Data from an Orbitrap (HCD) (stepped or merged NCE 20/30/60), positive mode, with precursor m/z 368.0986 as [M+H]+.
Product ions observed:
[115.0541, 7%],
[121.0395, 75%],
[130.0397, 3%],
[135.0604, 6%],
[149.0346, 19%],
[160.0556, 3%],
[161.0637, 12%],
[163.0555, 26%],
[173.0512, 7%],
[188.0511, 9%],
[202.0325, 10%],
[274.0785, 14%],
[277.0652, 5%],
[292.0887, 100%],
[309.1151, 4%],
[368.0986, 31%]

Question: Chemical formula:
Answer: C18H14FN5OS
Question: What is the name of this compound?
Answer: Atabecestat
Question: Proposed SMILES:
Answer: CC1(c2cc(NC(=O)c3ccc(C#N)cn3)ccc2F)C=CSC(N)=N1
